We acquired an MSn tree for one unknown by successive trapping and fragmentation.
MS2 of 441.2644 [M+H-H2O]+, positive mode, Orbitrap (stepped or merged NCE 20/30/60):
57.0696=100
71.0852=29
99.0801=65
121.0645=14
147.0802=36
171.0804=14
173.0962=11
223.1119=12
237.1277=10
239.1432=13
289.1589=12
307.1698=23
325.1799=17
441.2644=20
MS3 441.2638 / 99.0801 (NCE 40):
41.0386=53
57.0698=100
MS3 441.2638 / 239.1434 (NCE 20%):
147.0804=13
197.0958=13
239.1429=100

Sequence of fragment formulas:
C27H37O5+, minus C21H26O4 gives C6H11O+
C27H37O5+, minus C10H18O4 gives C17H19O+
formula: C27H38O6
class: Steroids and steroid derivatives / Pregnane steroids
smiles: CC(C)(C)CC(=O)OCC(=O)C1(O)CCC2C3CCC4=CC(=O)C=CC4(C)C3C(O)CC21C
name: prednisolone tebutate
